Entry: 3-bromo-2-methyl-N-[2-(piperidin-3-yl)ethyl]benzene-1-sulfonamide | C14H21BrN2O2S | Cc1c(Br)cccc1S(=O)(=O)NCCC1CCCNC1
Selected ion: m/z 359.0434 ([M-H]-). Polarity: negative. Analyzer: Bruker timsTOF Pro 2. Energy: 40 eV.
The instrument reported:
Intense: [78.920 359.044]
Moderate: [64.972 63.963]
Faint: [173.075]
Collision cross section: 173.8
